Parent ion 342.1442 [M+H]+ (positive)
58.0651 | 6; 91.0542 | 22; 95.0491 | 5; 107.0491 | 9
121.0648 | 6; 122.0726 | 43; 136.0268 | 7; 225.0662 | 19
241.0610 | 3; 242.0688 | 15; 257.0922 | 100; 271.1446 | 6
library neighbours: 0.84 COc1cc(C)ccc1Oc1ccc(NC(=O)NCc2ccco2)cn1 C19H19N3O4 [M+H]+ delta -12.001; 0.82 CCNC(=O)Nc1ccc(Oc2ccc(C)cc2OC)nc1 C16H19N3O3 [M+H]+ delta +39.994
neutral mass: 341.1376
candidate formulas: C12H20N7O3P (+1.2 ppm), C18H19N3O4 (-1.9 ppm), C11H16FN9O3 (+2.7 ppm); 28 CHNOPSFCl formulas within 5 ppm
formula: C18H19N3O4
precursor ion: C18H20N3O4+
fragments: 257.0922 C14H13N2O3+, 242.0688 C13H10N2O3+, 225.0662 C13H9N2O2+, 122.0726 C8H10O+, 91.0542 C7H7+
rdbe: 11
name: AUT1
smiles: CCC1NC(=O)N(c2ccc(Oc3ccc(C)c(OC)c3)nc2)C1=O
instrument: Orbitrap ID-X
collision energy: NCE 60%
